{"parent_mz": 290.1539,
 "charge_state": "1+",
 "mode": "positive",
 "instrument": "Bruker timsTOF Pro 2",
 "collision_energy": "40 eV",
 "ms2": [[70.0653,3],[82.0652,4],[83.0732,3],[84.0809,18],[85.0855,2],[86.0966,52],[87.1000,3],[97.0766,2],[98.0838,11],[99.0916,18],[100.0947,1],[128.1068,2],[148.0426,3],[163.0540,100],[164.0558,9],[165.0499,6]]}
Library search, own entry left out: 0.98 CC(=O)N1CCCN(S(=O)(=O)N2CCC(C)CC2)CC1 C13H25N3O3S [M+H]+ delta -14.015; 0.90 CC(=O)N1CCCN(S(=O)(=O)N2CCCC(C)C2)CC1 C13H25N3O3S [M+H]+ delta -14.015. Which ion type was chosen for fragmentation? [M+H]+. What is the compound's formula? C12H23N3O3S. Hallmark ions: 84.0809 = tetrahydropyridinium (piperidine type). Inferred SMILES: CC(=O)N1CCCN(S(=O)(=O)N2CCCCC2)CC1.
